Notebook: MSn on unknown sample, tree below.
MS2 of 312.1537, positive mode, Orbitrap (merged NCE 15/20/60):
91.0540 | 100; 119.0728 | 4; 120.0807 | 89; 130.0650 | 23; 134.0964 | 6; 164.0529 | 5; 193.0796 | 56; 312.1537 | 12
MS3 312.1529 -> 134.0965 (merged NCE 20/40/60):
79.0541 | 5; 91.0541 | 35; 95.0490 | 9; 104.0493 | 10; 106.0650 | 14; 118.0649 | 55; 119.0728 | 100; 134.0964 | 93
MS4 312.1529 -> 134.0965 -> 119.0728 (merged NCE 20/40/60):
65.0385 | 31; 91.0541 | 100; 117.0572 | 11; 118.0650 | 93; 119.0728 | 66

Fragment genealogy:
C18H22N3S+ -(C9H10N2S)-> C9H12N+ -(CH3)-> C8H9N+
{"adduct": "[M+H]+", "formula": "C18H21N3S", "smiles": "CCc1ccccc1N1CN(Cc2ccccc2)CNC1=S"}
